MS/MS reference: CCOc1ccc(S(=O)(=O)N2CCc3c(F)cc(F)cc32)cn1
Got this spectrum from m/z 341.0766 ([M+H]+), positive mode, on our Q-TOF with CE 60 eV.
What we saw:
MZ = [76.0184, 77.0264, 95.0372, 123.0685, 127.0358, 136.0558, 154.0473];
relInt = [3, 14, 100, 8, 17, 2, 79];
Collision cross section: 175.6
